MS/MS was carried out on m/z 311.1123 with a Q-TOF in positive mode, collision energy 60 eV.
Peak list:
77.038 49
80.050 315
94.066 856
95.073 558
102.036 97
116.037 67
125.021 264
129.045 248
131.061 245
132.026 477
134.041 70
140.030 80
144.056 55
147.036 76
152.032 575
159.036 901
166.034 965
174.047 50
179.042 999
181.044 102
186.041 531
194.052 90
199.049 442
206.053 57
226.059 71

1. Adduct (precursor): [M+H]+
2. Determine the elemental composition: C14H13F3N4O
3. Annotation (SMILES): CC(C)c1nc(Cn2c(C(F)(F)F)nc3ccccc32)no1
